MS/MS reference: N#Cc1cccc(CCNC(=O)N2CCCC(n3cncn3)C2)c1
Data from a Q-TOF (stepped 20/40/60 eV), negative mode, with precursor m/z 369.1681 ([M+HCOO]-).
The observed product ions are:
68.026 : 17 = C2H2N3-
116.050 : 30 = C8H6N-
254.131 : 8 = C15H16N3O-
323.163 : 100 = C17H19N6O-
CCS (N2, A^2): 186.9
